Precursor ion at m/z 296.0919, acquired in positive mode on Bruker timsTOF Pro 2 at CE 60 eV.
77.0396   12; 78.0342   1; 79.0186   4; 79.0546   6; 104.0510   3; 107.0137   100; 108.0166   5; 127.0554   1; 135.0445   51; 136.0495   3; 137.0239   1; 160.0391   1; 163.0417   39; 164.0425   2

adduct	[M+H-CH3OH]+
neutral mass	327.1107
formula	C18H17NO5
precursor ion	C17H14NO4+
fragments	135.0445 C8H7O2+; 107.0137 C6H3O2+; 104.0510 C7H6N+; 79.0546 C6H7+; 79.0186 C5H3O+; 77.0396 C6H5+
smiles	c1c(C(=O)Nc2cccc(C)c2C(=O)OC)ccc2c1OCCO2
name	methyl 2-(2,3-dihydro-1,4-benzodioxine-6-amido)-6-methylbenzoate
